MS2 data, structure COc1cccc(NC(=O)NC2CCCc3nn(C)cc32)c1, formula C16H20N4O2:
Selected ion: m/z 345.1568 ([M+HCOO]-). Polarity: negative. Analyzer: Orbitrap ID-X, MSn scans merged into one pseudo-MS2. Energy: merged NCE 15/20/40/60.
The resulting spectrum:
122.0611 / 100 C7H8NO-
44.9977 / 96
107.0376 / 79 C6H5NO-
299.1514 / 35 C16H19N4O2-
80.0267 / 3 C5H4O-
61.9879 / 3
